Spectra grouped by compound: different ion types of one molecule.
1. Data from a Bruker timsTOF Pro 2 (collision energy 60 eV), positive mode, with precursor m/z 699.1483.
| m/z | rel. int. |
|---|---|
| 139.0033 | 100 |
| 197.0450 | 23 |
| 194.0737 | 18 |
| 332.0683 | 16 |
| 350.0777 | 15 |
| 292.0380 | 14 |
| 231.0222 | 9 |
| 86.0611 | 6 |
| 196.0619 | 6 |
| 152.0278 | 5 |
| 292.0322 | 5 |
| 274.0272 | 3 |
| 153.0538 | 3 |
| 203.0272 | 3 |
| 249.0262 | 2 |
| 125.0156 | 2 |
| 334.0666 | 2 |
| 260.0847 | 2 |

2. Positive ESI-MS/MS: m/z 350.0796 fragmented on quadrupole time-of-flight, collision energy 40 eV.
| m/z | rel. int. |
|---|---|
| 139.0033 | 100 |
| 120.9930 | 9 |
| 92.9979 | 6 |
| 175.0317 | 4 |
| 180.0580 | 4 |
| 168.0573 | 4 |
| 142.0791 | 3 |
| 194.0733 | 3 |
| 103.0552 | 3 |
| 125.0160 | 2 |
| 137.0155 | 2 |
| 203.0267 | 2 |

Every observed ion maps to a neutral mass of 349.0705 from 699.1483 as [2M+H]+; 349.0723 from 350.0796 as [M+H]+.
Q: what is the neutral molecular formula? C17H16ClNO5. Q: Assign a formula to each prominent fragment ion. from the [M+H]+ precursor, 180.0580 C10H11ClN+; 175.0317 C11H8Cl+; 139.0033 C6H3O4+; 120.9930 C6HO3+; 92.9979 C5HO2+. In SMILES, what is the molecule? CC1COC(c2cccc(Cl)c2)CN1C(=O)c1cc(C(=O)O)co1.
